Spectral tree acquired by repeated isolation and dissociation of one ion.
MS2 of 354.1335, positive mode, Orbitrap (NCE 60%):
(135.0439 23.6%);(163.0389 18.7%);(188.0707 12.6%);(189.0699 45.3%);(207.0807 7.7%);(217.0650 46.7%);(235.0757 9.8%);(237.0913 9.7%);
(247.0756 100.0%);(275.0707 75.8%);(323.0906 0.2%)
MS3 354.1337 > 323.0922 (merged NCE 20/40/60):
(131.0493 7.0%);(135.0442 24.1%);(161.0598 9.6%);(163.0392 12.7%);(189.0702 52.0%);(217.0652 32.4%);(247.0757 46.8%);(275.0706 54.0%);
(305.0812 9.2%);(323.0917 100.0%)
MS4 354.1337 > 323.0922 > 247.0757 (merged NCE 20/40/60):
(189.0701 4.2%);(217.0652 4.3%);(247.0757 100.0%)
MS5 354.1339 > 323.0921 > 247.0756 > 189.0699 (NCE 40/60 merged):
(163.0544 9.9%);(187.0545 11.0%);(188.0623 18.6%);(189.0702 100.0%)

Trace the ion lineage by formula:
C20H20NO5+ -(CH5N)-> C19H15O5+ -(C2H4O3)-> C17H11O2+ -(C2H2O2)-> C15H9+
ADDUCT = [M+H]+
FORMULA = C20H19NO5
CLASS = Benzophenanthridine alkaloids / Hexahydrobenzophenanthridine alkaloids
NAME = Chelidonine
SMILES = CN1Cc2c(ccc3c2OCO3)C2C(O)Cc3cc4c(cc3C21)OCO4
